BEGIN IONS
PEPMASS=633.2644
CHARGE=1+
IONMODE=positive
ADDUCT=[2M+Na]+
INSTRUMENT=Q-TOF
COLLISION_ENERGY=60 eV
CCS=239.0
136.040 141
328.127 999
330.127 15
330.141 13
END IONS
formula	C15H19N3O4
groups	amide, imide, pyridine
smiles	CCCN(C(=O)c1cccn(C)c1=O)C1CC(=O)N(C)C1=O
name	1-methyl-N-(1-methyl-2,5-dioxopyrrolidin-3-yl)-2-oxo-N-propyl-1,2-dihydropyridine-3-carboxamide
